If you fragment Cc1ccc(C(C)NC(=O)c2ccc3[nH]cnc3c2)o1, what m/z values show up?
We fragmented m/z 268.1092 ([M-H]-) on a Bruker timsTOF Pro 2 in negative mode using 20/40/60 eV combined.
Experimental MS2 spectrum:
# m/z,intensidad,asignación
115.0308,19,C7H3N2-
116.0385,61,C7H4N2-
117.0461,26,C7H5N2-
142.0414,11,C8H4N3-
144.0330,2,C8H4N2O-
160.0520,7,C8H6N3O-
252.0780,5,C14H10N3O2-
268.1094,100,C15H14N3O2-
CCS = 172.1
